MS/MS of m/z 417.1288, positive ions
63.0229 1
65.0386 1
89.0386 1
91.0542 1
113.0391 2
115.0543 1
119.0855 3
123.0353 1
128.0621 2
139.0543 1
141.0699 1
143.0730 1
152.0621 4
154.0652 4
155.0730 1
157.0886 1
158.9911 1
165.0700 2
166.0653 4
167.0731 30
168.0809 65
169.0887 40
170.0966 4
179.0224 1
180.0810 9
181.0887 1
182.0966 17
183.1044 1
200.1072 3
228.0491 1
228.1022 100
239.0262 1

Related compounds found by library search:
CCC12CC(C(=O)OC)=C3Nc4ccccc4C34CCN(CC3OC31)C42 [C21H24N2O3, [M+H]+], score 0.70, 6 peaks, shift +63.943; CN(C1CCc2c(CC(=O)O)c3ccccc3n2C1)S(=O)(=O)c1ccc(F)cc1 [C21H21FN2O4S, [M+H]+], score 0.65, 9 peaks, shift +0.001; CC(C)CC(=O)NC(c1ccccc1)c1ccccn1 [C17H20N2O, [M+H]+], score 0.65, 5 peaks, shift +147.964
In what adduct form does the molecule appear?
[M+H]+
Possible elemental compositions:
C12H21F5N2O8 (-0.7 ppm), C14H21N6O7P (+1.4 ppm), C26H18F2O3 (-2.1 ppm), C21H21FN2O4S (+2.2 ppm), C22H14F2N6O (+4.3 ppm); 110 CHNOPSFCl formulas within 5 ppm
Deduce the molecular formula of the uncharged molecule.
C21H21FN2O4S
Assign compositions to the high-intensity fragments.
228.1022 C14H14NO2+, 182.0966 C13H12N+, 180.0810 C13H10N+, 170.0966 C12H12N+, 168.0809 C12H10N+, 166.0653 C12H8N+, 154.0652 C11H8N+, 152.0621 C12H8+
Annotation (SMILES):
c1cc(S(=O)(=O)N(C)C2CCc3c(c4ccccc4n3CC(=O)O)C2)ccc1F
Instrument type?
Orbitrap ID-X, MSn scans merged into one pseudo-MS2
Collision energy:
merged NCE 20/30/40/60
